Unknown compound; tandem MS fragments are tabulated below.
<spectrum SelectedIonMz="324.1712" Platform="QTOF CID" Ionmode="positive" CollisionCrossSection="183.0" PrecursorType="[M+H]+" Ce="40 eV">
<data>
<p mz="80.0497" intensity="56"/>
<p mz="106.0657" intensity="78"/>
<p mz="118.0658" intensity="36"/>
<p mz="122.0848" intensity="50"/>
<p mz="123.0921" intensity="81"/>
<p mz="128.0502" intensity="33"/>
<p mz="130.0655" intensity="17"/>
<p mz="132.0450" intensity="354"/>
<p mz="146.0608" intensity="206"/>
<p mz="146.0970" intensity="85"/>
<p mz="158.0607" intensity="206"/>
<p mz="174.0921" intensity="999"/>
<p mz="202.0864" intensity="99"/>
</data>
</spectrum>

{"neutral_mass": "323.1634", "precursor_ion": "C19H22N3O2+", "fragments": "202.0864 C12H12NO2+; 174.0921 C11H12NO+; 158.0607 C10H8NO+; 146.0608 C9H8NO+; 132.0450 C8H6NO+", "formula": "C19H21N3O2", "rdbe": "11", "groups": "amide; lactam; benzene ring; pyridine", "smiles": "CC(NC(=O)CCC1Cc2ccccc2NC1=O)c1ccncc1"}
